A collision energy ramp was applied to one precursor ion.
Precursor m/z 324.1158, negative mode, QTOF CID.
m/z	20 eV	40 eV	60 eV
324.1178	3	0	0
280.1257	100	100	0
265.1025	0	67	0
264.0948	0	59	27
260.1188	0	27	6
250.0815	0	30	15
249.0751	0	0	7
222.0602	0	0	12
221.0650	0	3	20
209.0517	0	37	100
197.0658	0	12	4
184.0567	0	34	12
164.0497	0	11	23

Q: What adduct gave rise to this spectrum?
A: [M-H]-
Q: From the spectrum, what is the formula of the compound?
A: C18H16FN3O2
Q: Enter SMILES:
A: OC(=O)c1cc(C=Cc2cn(C)nc2CC)nc2cc(F)ccc12
